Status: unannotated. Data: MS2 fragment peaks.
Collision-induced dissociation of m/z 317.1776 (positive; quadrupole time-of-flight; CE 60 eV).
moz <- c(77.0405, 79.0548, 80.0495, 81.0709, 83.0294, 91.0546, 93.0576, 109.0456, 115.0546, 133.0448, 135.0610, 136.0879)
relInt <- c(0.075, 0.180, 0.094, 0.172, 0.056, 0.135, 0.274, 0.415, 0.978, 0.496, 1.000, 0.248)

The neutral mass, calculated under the [M+H]+ assumption, is 317.1776 - 1.0073 = 316.1703 Da.
Elemental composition C17H21FN4O (+1.2 ppm, RDBE 9), picked from 26 formulas within 10 ppm.
Identify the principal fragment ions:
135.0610 C9H8F+, loss of C8H14N4O
133.0448 C9H6F+, loss of C8H16N4O
115.0546 C9H7+, loss of C8H15FN4O
109.0456 C7H6F+, loss of C10H16N4O; fluorobenzyl
91.0546 C7H7+, loss of C10H15FN4O; benzyl/tropylium
81.0709 C6H9+, loss of C11H13FN4O
79.0548 C6H7+, loss of C11H15FN4O
The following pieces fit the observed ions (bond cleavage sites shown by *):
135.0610 *C1CCc2c(F)cccc21
133.0448 *C1CCc2c(F)cccc21
115.0546 *c1cccc2c1CCC2*
109.0456 *Cc1c(*)cccc1F
The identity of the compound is OC1(Cc2cn(C3CCc4c(F)cccc43)nn2)CCNCC1, formula C17H21FN4O.
